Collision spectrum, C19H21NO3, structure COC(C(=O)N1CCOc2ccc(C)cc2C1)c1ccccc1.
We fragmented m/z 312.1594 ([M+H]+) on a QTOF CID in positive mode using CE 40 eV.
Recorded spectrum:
{"mz_array": [91.0547,104.0622,105.0704,115.0547,119.0839,121.0651,130.0654,132.0812,133.0652,135.0807,145.0652,149.0966,160.0761,162.0917,194.0730,209.0967,252.1384], "intensity_array": [37,3,39,3,11,21,4,33,5,4,8,4,3,100,3,3,22], "ann": ["C7H7+","C8H8+","C8H9+","C9H7+","C9H11+","C8H9O+","C9H8N+","C9H10N+","C9H9O+","C9H11O+","C10H9O+","C10H13O+","C10H10NO+","C10H12NO+","","","C17H18NO+"]}
CCS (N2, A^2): 169.2
